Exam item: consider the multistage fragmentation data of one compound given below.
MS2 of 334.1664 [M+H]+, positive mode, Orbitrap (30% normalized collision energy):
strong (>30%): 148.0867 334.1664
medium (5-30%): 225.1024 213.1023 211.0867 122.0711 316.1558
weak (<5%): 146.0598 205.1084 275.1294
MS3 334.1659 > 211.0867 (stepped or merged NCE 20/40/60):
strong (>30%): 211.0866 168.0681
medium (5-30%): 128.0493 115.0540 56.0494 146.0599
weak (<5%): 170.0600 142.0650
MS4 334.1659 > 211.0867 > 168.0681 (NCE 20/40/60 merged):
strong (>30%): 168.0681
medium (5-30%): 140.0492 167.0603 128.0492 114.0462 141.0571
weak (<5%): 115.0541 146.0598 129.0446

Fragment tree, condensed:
C19H20N5O+ -(C6H9N3)-> C13H11N2O+ -(C2H3O)-> C11H8N2+
{"formula": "C19H19N5O", "smiles": "Cc1ccc(N2CC(N(C)C(=O)c3nccc4ccccc34)C2)nn1"}
